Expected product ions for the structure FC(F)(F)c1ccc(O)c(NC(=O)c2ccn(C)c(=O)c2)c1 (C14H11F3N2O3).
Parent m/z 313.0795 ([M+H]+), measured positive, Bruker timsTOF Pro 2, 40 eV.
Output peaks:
{67.018, 6} {78.034, 16} [C5H4N+] {80.049, 72} [C5H6N+] {108.045, 80} [C6H6NO+] {109.052, 36} [C6H7NO+] {126.056, 12} {136.040, 100} {275.064, 30} {295.069, 18} [C14H10F3N2O2+]
CCS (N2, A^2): 173.0
